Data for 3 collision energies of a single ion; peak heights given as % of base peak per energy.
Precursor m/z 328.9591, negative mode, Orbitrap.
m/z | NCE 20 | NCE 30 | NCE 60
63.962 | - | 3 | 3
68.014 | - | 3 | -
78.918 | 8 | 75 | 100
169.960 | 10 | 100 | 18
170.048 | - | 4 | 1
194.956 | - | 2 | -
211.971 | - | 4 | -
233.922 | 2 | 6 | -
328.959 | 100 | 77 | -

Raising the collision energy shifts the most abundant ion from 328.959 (C11H10BrN2O3S-) to 78.918 (Br-).
Which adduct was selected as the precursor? [M-H]-. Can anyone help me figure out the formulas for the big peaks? 169.960 C6H5BrN-; 78.918 Br-. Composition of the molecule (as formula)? C11H11BrN2O3S. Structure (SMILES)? c1(Br)ccc(NS(=O)(=O)c2c(C)noc2C)cc1.
